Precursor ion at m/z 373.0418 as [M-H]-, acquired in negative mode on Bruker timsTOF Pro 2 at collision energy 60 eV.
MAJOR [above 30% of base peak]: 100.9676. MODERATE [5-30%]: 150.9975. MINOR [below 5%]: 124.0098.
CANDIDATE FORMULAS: C24H7FN2O2 (-0.2 ppm), C14H13F3N4OS2 (+2.1 ppm), C23H12ClFO2 (-5.1 ppm), C12H13F3O10 (+8.0 ppm), C10H16FN2O10P (-9.6 ppm); 184 CHNOPSFCl formulas within 10 ppm
FORMULA: C14H13F3N4OS2
FRAGMENTS: 150.9975 C6H3N2OS-; 100.9676 CF3S-
SMILES: CN1CCc2nc(NC(=O)c3cccnc3SC(F)(F)F)sc2C1
